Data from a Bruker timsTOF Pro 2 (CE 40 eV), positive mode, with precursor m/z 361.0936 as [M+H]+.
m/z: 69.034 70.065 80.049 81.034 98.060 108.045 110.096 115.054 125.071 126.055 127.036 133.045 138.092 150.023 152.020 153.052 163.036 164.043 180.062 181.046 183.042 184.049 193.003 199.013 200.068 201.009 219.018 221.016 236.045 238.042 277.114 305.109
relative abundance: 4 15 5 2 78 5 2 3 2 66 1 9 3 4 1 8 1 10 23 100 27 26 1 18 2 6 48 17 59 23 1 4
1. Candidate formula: C16H16ClF3N2O2
2. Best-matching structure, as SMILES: O=C1CC(C(=O)NC2(c3cc(C(F)(F)F)ccc3Cl)CC2)CCN1
